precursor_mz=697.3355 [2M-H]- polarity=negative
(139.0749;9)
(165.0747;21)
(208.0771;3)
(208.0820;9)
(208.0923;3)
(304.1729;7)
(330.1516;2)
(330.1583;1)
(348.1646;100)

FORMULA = C19H27NO3S
SMILES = O=C(NC1CCCC(C(=O)O)CC1)c1csc(C2CCCCC2)c1
INSTRUMENT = Bruker timsTOF Pro 2
COLLISION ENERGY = 60 eV
CCS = 265.0
